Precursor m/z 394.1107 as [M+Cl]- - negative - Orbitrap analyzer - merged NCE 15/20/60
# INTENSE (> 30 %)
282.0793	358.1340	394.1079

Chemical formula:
C17H21N5O2S
Parent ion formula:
C17H21ClN5O2S-
Exercise: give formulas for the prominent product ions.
358.1340 C17H20N5O2S-
Neutral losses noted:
ClH (hydrogen chloride) to 358.1340
Determine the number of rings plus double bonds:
10
Give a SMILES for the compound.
CN(C)S(=O)(=O)c1cccc(C(C)Nc2nccn3nc(C)cc23)c1
